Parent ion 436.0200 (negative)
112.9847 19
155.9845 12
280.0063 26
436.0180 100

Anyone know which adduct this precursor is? [M-H]-
What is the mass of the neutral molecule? 437.0271
Neutral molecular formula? C18H16ClN3O4S2
Which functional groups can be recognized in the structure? aniline nitrogen; sulfonamide; benzene ring; aryl chloride
Assigned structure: Nc1cc(Cl)c(S(=O)(=O)Nc2ccccc2)cc1S(=O)(=O)Nc1ccccc1
Instrument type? Orbitrap ID-X
CE: NCE 20
